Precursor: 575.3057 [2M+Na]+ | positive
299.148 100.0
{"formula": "C14H20N4O2", "fragments": "299.148 C14H20N4NaO2+", "instrument": "Bruker timsTOF Pro 2", "collision_energy": "20 eV", "ccs": "237.8"}
